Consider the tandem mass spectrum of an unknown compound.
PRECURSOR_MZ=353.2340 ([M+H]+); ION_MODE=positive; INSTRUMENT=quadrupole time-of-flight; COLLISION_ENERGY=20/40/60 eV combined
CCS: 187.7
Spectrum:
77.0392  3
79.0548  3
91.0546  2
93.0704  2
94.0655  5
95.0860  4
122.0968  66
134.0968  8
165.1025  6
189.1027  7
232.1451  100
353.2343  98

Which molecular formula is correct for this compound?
C21H28N4O
Any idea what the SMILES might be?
Cc1cnc(CCN2CC3CCCC3(c3nnc(C4CC4)o3)C2)c(C)c1
